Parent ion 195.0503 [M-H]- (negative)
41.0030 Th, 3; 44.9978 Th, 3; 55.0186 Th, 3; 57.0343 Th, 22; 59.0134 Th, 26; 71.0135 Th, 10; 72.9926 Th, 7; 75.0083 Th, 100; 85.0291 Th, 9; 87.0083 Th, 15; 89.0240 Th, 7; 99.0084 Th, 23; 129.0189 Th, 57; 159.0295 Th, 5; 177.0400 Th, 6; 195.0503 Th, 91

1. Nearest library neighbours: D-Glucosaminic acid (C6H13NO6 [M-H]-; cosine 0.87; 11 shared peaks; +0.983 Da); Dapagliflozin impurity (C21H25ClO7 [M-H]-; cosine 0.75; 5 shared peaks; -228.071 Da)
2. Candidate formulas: C5H7F3N4O (+1.9 ppm), C7H13FO3S (+3.2 ppm), C6H12O7 (-3.7 ppm); 4 CHNOPSFCl formulas within 5 ppm
3. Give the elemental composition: C6H12O7
4. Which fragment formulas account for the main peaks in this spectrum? 129.0189 C5H5O4-, 99.0084 C4H3O3-, 87.0083 C3H3O3-, 85.0291 C4H5O2-, 75.0083 C2H3O3-, 71.0135 C3H3O2-, 59.0134 C2H3O2-, 57.0343 C3H5O-
5. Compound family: Organic oxygen compounds > Organooxygen compounds > Carbohydrates and carbohydrate conjugates
6. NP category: Carbohydrates / Saccharides / Monosaccharides
7. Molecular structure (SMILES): O=C(O)C(O)C(O)C(O)C(O)CO
8. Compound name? gluconic acid
9. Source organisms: Escherichia coli, Arabidopsis thaliana, Vicia faba and 5 more
10. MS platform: Orbitrap ID-X, MSn scans merged into one pseudo-MS2
11. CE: merged NCE 20/30/40/60
